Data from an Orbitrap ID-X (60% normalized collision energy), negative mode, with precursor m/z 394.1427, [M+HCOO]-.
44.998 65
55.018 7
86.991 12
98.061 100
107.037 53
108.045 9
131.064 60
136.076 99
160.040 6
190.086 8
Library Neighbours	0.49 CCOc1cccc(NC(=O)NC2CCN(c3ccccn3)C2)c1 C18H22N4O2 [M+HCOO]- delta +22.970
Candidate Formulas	C10H20FN9O2S (+0.1 ppm), C12H24ClN7OS (-1.9 ppm), C20H19F4N (-2.5 ppm), C17H23N3O3S (-4.3 ppm); 31 CHNOPSFCl formulas within 5 ppm
Formula	C17H23N3O3S
Precursor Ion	C18H24N3O5S-
Fragments	136.076 C8H10NO-; 131.064 C5H11N2S-; 107.037 C6H5NO-; 98.061 C5H8NO-; 86.991 C3H3OS-
Smiles	c1ccc(NC(=O)C2CC(=O)N(CC)C(=NCC)S2)cc1OCC
Name	N-(3-ethoxyphenyl)-3-ethyl-2-(ethylimino)-4-oxo-1,3-thiazinane-6-carboxamide
